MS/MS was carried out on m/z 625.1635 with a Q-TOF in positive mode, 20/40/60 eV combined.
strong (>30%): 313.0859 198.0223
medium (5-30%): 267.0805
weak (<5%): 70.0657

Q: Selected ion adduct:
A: [2M+H]+
Q: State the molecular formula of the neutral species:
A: C13H16N2O5S
Q: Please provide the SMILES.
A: c1c(C(=O)N2CCCC2C(=O)O)ccc(S(N)(=O)=O)c1C
